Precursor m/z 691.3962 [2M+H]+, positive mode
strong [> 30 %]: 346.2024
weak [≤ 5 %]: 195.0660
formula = C20H27NO4
precursor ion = C40H55N2O8+
fragments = 346.2024 C20H28NO4+
smiles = COc1ccc(C(=O)N2CCCC3(CC=CCC3)C2)cc1OCCO
instrument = Bruker timsTOF Pro 2
collision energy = 40 eV
ccs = 260.1
